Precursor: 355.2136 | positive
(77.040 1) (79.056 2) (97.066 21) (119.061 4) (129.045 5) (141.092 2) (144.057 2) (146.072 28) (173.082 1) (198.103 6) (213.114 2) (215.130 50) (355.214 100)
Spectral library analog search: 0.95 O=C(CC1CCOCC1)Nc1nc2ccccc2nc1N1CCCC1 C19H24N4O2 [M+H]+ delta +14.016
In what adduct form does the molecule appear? [M+H]+
What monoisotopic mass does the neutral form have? 354.2056
Formulas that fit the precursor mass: C13H26N10S (+0.2 ppm), C20H26N4O2 (+2.1 ppm), C15H32FN2O4P (-5.8 ppm), C17H36ClO3P (-7.7 ppm), C13H31N4O5P (+8.8 ppm); 39 CHNOPSFCl formulas within 10 ppm
Formula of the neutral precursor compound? C20H26N4O2
Annotated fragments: 215.130 C12H15N4+, 198.103 C12H12N3+, 146.072 C8H8N3+, 129.045 C8H5N2+, 97.066 C6H9O+
Which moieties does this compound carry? amide; benzene ring; pyrrolidine
Substance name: 3-(oxan-3-yl)-N-[3-(pyrrolidin-1-yl)quinoxalin-2-yl]propanamide
Compound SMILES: O=C(CCC1CCCOC1)Nc1nc2ccccc2nc1N1CCCC1
Instrument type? Bruker timsTOF Pro 2
CE: 20/40/60 eV combined
Collision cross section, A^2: 190.1
